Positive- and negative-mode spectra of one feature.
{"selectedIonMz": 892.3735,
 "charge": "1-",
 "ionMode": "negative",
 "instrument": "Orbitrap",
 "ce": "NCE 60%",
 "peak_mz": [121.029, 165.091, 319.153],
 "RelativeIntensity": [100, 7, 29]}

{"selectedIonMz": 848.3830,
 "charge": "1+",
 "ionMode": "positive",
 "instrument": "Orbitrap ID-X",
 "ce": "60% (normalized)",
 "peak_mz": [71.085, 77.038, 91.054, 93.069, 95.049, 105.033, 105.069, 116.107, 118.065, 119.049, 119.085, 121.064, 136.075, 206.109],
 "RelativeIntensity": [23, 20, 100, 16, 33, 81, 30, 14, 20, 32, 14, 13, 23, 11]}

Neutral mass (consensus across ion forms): 847.3753 from 892.3735 as [M+HCOO]-; 847.3757 from 848.3830 as [M+H]+
Formula	C46H57NO14
Fragments	from the [M+HCOO]- precursor, 319.153 C18H23O5-, 165.091 C10H13O2-, 121.029 C7H5O2-
Name	Taxol C
Smiles	CCCCCC(=O)NC(c1ccccc1)C(O)C(=O)OC1CC2(O)C(OC(=O)c3ccccc3)C3C4(OC(C)=O)COC4CC(O)C3(C)C(=O)C(OC(C)=O)C(=C1C)C2(C)C
Reported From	Taxus cuspidata, Taxus baccata, Taxus wallichiana and 1 more
